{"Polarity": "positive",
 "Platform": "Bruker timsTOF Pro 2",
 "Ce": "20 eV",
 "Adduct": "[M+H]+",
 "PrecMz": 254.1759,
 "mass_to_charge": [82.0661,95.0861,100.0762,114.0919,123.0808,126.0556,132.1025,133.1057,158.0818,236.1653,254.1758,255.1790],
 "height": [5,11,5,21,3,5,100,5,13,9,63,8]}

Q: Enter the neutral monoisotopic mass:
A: 253.1678
Q: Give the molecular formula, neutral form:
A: C14H23NO3
Q: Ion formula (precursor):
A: C14H24NO3+
Q: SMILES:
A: COC1CC(CO)N(C(=O)CC2=CCCCC2)C1
